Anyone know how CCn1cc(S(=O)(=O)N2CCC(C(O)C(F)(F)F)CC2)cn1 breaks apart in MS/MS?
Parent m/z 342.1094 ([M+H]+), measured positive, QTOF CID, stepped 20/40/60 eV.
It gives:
Minor, up to 5% at m/z 111.056, 96.068 [C5H8N2+], 164.068 [C7H9F3N+].
Moderate, 5 to 30% at m/z 184.095 [C7H13F3NO+], 130.992.
Major, over 30% at m/z 342.110 [C12H19F3N3O3S+], 159.023, 182.079 [C7H11F3NO+].
Ion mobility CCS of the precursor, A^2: 170.6
